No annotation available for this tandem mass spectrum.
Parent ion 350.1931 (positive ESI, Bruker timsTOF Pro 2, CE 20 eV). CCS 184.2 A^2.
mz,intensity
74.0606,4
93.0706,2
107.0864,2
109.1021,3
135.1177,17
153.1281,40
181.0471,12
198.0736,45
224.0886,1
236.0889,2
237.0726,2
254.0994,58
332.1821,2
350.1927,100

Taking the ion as [M+H]+, the neutral mass is 350.1931 - 1.0073 = 349.1858 Da.
At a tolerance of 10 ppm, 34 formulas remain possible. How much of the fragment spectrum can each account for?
C15H31N3O2S2 +0.2 ppm, 100%
C15H23N7O3 -1.2 ppm, 100%
C20H25F2NO2 +1.4 ppm, 98%
C14H27N3O7 +2.6 ppm, 100%
Explained-intensity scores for C20H25F2NO2 and C15H23N7O3 are indistinguishable; the molecular formula is C20H25F2NO2 (+1.4 ppm, RDBE 8).
Fragments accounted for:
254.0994 C13H14F2NO2+, loss of C7H12
198.0736 C10H10F2NO+, loss of C10H16O
181.0471 C10H7F2O+, loss of C10H19NO
153.1281 C10H17O+, loss of C10H9F2NO
74.0606 C3H8NO+, loss of C17H18F2O
Fragment-to-structure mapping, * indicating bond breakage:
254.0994 *OCCC(*)NC(=O)C1CC1c1ccc(F)cc1F
198.0736 *NC(=O)C1CC1c1ccc(F)cc1F
181.0471 *C(=O)C1CC1c1ccc(F)cc1F
153.1281 *C1CCOC2(CCCCC2)C1
The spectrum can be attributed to 2-(2,4-difluorophenyl)-N-{1-oxaspiro[5.5]undecan-4-yl}cyclopropane-1-carboxamide, C20H25F2NO2, O=C(NC1CCOC2(CCCCC2)C1)C1CC1c1ccc(F)cc1F.
